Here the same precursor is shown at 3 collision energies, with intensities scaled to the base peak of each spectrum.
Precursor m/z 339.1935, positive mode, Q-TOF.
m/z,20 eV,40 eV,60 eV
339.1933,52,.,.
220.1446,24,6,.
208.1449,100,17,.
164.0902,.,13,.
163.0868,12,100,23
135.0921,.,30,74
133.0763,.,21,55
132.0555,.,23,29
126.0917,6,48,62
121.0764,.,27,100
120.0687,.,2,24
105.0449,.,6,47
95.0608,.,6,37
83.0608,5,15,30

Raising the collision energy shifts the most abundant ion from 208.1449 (C11H18N3O+) to 121.0764 (C7H9N2+).
Q: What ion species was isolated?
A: [M+H]+
Q: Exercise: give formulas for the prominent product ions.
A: 220.1446 C12H18N3O+, 208.1449 C11H18N3O+, 163.0868 C9H11N2O+, 135.0921 C8H11N2+, 133.0763 C8H9N2+, 132.0555 C7H6N3+, 126.0917 C7H12NO+, 121.0764 C7H9N2+
Q: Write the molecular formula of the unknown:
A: C18H22N6O
Q: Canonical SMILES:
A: CCN1C(=O)CCC(CNc2cccnc2C#N)C1c1nccn1C
